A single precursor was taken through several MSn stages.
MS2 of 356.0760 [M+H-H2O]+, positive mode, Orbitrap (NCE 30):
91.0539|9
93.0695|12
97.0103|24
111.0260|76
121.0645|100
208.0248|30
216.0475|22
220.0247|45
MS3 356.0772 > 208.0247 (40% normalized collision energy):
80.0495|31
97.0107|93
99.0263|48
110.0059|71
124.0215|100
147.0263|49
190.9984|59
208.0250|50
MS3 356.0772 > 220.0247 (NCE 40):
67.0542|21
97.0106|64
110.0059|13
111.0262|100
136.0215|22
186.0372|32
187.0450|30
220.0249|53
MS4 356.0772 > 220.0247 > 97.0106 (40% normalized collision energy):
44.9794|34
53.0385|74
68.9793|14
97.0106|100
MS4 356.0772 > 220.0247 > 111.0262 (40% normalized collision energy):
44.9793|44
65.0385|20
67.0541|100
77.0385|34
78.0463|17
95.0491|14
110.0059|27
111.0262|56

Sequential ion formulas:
C19H18NO2S2+ -(C9H8O2)-> C10H10NS2+
C19H18NO2S2+ -(C8H8O2)-> C11H10NS2+ -(C6H5NS)-> C5H5S+
C19H18NO2S2+ -(C8H8O2)-> C11H10NS2+ -(C5H3NS)-> C6H7S+
What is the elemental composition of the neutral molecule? C19H19NO3S2
Structure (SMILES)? Cc1ccccc1OCC(=O)NCC(O)(c1cccs1)c1cccs1
